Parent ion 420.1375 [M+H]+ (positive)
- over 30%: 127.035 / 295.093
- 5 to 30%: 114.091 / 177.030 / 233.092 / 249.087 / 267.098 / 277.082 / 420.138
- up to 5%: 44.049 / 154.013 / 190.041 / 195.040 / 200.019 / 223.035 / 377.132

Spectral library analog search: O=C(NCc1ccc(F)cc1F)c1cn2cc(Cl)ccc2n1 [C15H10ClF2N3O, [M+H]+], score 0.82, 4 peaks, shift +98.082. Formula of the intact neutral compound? C20H19F2N3O5. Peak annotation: 233.092 C12H13N2O3+; 177.030 C8H5N2O3+; 114.091 C6H12NO+. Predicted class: Pyridines and derivatives / Pyridinecarboxylic acids and derivatives. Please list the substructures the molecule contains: amide; lactam; benzene ring; pyridine; aryl fluoride. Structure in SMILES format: N12C(=O)c3c(O)c(=O)c(C(=O)NCc4ccc(F)cc4F)cn3CC1OCCC2C. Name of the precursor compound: Dolutegravir. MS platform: Orbitrap ID-X. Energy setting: stepped or merged NCE 20/45/60.
